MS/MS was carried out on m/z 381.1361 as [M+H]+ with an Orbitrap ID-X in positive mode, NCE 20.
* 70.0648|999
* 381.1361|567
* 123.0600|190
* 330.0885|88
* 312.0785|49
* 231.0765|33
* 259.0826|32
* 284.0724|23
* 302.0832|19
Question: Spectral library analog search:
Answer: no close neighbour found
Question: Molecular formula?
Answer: C20H17FN4O3
Question: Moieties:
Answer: lactam, benzene ring, aryl fluoride
Question: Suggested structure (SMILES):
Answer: O=C1c2cc3nnn(CCc4cccc(F)c4)c(=O)c3cc2OCN1C1CC1
Question: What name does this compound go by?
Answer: Tulrampator
